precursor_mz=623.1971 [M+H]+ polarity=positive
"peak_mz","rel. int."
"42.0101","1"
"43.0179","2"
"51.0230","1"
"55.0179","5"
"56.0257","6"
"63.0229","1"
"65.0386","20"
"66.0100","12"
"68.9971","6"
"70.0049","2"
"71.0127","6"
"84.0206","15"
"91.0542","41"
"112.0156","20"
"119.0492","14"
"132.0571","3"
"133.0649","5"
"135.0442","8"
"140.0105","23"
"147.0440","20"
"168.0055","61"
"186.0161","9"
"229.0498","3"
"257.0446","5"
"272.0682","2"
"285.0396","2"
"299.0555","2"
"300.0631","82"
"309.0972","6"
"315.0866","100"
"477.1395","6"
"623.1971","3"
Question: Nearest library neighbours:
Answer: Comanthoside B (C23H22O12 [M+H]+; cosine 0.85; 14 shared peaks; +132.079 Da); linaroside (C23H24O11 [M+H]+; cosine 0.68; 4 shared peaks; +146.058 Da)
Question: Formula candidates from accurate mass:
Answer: C29H34O15 (+0.1 ppm), C25H32F5N6O3PS (-2.6 ppm), C22H36FN8O6PS2 (-3.6 ppm), C36H31ClN2O6 (+4.4 ppm); 482 CHNOPSFCl formulas within 5 ppm
Question: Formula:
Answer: C29H34O15
Question: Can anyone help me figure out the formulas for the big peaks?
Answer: 315.0866 C17H15O6+; 300.0631 C16H12O6+; 168.0055 C7H4O5+
Question: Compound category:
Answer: Phenylpropanoids and polyketides > Flavonoids > Flavonoid glycosides
Question: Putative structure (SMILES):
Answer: COc1ccc(-c2cc(=O)c3c(O)c(OC)c(OC4OC(CO)C(O)C(O)C4OC4OC(C)C(O)C(O)C4O)cc3o2)cc1
Question: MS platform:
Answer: Orbitrap ID-X, MSn scans merged into one pseudo-MS2
Question: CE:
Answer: NCE 15/20/40/60 merged
